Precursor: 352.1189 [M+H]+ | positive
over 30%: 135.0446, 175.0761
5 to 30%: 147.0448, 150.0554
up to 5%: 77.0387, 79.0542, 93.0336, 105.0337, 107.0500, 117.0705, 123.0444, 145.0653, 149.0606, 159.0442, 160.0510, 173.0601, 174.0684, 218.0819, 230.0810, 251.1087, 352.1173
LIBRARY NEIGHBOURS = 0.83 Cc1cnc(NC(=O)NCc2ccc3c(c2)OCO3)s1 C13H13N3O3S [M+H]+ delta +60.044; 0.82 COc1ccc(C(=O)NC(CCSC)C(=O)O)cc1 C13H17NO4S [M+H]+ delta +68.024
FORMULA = C20H17NO5
FRAGMENTS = 230.0810 C13H12NO3+; 175.0761 C11H11O2+; 150.0554 C8H8NO2+; 147.0448 C9H7O2+; 135.0446 C8H7O2+
DIAGNOSTIC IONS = 135.0446 = methylenedioxybenzyl or methoxybenzoyl; 77.0387 = phenyl
SMILES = CCc1ccc2oc(C(=O)NCc3ccc4c(c3)OCO4)cc(=O)c2c1
NAME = N-[(1,3-dioxaindan-5-yl)methyl]-6-ethyl-4-oxo-4H-chromene-2-carboxamide
INSTRUMENT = Bruker timsTOF Pro 2
COLLISION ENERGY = 40 eV
CCS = 191.8
